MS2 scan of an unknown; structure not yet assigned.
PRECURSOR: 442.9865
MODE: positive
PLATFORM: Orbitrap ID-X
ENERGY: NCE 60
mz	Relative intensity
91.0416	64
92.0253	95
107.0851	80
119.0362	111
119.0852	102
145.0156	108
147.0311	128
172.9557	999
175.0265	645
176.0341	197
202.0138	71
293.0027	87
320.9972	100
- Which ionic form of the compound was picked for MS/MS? [M+H]+
- Name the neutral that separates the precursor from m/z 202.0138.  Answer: C7H9Cl2NO2S
- Which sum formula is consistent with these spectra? C17H12Cl2N2O6S
- Detected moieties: ketone, urea, benzene ring, furan, aryl chloride
- Enter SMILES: CS(=O)(=O)Oc1ccc2c(NC(N)=O)c(C(=O)c3ccc(Cl)cc3Cl)oc2c1
- What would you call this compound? Lirimilast
